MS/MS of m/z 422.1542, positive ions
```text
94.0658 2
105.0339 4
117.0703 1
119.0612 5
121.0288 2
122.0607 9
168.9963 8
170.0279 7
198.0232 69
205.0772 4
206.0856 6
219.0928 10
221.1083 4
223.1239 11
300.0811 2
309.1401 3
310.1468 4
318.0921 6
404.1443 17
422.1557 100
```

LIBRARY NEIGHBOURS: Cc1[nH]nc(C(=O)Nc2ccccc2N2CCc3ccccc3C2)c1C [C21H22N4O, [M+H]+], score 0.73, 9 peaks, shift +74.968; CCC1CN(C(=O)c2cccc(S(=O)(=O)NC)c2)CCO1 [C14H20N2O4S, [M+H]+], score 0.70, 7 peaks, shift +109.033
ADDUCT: [M+H]+
NEUTRAL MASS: 421.1460
CANDIDATE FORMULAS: C23H23N3O3S (+2.2 ppm), C13H30ClFN5O3PS (-2.4 ppm), C13H21F2N9O3S (+3.1 ppm), C14H22F2N7O4P (+7.2 ppm); 172 CHNOPSFCl formulas within 10 ppm
FORMULA: C23H23N3O3S
PRECURSOR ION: C23H24N3O3S+
DIAGNOSTIC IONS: 105.0339 = benzoyl
SMILES: C1CN(c2ccccc2NC(=O)c2cccc(S(=O)(=O)NC)c2)Cc2ccccc21
NAME: 3-(methylsulfamoyl)-N-[2-(1,2,3,4-tetrahydroisoquinolin-2-yl)phenyl]benzamide
INSTRUMENT: Bruker timsTOF Pro 2
COLLISION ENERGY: 20/40/60 eV combined
CCS: 204.2
